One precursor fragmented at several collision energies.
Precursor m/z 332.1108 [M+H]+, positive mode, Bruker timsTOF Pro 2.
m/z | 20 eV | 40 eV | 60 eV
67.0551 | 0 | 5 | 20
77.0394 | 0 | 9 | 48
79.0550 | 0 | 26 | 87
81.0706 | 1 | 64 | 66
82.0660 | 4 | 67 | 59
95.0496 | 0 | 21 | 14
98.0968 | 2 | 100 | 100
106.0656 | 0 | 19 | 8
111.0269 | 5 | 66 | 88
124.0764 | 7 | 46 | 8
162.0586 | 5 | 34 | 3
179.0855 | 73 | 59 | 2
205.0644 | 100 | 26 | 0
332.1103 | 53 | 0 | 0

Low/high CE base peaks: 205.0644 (C7H13N2O3S+) / 98.0968 (C6H12N+).
{"fragments": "205.0644 C7H13N2O3S+; 179.0855 C6H15N2O2S+; 162.0586 C6H12NO2S+; 124.0764 C7H10NO+; 111.0269 C6H7S+; 106.0656 C7H8N+; 98.0968 C6H12N+; 95.0496 C6H7O+", "formula": "C13H21N3O3S2", "smiles": "NS(=O)(=O)CC1CCN(C(=O)NCCc2cccs2)CC1"}
